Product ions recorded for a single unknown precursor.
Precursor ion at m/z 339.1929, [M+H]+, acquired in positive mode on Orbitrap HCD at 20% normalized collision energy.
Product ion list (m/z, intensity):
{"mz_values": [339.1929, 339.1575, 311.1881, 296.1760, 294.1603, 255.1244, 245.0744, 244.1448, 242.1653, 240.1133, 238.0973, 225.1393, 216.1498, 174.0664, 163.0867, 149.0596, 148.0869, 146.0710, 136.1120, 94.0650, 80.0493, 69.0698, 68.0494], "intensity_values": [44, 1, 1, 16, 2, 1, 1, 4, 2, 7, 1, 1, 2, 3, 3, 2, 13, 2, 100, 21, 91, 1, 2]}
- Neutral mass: 338.1855
- Which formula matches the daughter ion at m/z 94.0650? C6H8N+
- Which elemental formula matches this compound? C18H22N6O
- What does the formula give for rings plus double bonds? 11
- Tentative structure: O=C(Nc1cccc(-n2nnnc2C)c1)C(CC(C)C)n1cccc1
